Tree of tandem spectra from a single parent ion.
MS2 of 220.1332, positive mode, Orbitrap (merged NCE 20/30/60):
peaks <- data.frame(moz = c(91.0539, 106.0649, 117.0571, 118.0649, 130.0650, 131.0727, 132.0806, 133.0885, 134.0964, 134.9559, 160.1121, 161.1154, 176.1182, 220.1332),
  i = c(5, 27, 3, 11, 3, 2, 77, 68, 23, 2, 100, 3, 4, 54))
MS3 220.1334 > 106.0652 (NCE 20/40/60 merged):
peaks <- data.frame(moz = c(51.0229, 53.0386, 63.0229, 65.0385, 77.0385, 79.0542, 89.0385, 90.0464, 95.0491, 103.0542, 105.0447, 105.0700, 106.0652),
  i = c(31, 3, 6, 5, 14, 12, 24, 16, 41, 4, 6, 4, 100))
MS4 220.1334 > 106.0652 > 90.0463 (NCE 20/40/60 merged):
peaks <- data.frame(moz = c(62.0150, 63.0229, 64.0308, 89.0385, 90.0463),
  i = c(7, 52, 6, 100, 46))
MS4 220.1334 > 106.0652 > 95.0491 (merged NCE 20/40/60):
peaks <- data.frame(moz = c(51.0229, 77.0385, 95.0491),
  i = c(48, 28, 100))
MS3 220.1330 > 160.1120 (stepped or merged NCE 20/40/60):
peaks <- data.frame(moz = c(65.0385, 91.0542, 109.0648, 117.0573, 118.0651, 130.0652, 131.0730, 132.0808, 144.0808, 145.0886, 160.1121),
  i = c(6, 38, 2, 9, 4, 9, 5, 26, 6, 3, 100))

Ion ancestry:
C13H18NO2+ -(C6H10O2)-> C7H8N+ -(H2N)-> C7H6+
C13H18NO2+ -(C2H4O2)-> C11H14N+
{"adduct": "[M+H]+", "formula": "C13H17NO2", "smiles": "CC(CC(=O)O)N1CCCc2ccccc21"}
